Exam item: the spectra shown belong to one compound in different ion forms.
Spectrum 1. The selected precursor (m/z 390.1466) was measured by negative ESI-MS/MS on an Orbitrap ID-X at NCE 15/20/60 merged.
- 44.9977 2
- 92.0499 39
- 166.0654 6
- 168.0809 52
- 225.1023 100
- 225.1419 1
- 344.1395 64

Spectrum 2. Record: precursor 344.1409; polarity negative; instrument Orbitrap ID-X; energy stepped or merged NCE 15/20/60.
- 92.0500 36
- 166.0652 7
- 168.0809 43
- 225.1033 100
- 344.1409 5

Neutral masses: 345.1484 from 390.1466 as [M+HCOO]-; 345.1482 from 344.1409 as [M-H]-.
formula: C21H19N3O2
fragments: from the [M-H]- precursor, 225.1033 C14H13N2O-; 92.0500 C6H6N-
smiles: CN(C(=O)c1cccc(NC(=O)Nc2ccccc2)c1)c1ccccc1
